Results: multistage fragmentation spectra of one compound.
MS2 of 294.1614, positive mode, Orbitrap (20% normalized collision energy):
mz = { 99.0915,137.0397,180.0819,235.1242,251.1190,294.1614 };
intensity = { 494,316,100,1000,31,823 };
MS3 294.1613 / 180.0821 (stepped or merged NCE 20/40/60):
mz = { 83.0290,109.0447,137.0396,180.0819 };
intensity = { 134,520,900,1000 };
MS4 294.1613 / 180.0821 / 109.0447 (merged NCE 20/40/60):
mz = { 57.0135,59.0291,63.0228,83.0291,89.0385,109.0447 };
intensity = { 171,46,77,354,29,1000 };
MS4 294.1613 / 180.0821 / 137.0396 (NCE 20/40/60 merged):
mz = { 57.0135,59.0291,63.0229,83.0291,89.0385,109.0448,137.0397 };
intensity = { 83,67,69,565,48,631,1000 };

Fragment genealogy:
C15H21FN3O2+, minus C5H10N2O gives C10H11FNO+, minus C3H5NO gives C7H6F+
C15H21FN3O2+, minus C5H10N2O gives C10H11FNO+, minus C2H5N gives C8H6FO+
ADDUCT: [M+H]+
FORMULA: C15H20FN3O2
SMILES: CNC(=O)CN1CCN(C(=O)c2cc(C)ccc2F)CC1
